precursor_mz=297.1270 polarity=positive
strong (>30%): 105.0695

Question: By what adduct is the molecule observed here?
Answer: [M+H]+
Question: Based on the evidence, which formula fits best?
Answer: C14H20N2O3S
Question: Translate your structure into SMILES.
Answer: Cc1ccccc1CN(C)C(=O)CN1CCCS1(=O)=O
Question: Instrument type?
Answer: Orbitrap ID-X
Question: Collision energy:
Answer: NCE 20%
